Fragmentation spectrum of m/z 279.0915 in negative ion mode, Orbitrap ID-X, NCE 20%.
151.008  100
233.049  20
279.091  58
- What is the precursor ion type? [M-H]-
- Formula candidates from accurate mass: C12H16N4O2S (-2.2 ppm), C6H15F3N4O5 (-2.4 ppm), C7H16F4N4OS (+2.4 ppm), C12H22ClO3P (-2.6 ppm); 15 CHNOPSFCl formulas within 5 ppm
- Molecular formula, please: C12H16N4O2S
- Key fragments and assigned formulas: 233.049 C10H9N4OS-; 151.008 C5H3N4S-
- Detected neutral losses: C2H6O (ethanol) to 233.049
- Output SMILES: CCOC(=O)CCC(C)Sc1nc2ncncc2[nH]1
- Record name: ethyl 4-(7H-purin-8-ylsulfanyl)pentanoate
